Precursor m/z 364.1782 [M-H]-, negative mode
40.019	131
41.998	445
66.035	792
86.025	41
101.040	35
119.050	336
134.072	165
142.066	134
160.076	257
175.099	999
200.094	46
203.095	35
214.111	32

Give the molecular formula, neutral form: C20H23N5O2. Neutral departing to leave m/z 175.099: C11H11NO2. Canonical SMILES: Cc1nn(C)c(C)c1-c1cc(C(=O)N2CCOC(c3ccccc3)C2)[nH]n1. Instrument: Orbitrap ID-X. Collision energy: NCE 60.
